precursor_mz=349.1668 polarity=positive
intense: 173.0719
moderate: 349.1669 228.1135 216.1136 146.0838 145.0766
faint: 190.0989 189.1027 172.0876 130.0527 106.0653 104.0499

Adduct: [M+H]+
Neutral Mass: 348.1586
Candidate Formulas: C20H20N4O2 (+2.6 ppm), C10H21FN10OS (-2.7 ppm), C15H21ClN8 (+5.0 ppm), C11H26ClFN4O5 (+5.6 ppm), C15H28F4S2 (+7.7 ppm); 60 CHNOPSFCl formulas within 10 ppm
Formula: C20H20N4O2
Rdbe: 13
Smiles: C1(=O)C(NC(=O)c2ccc3c(c2)nc(C)n3C)CCN1c1ccccc1
Instrument: Bruker timsTOF Pro 2
Collision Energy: 20/40/60 eV combined
Ccs: 197.8
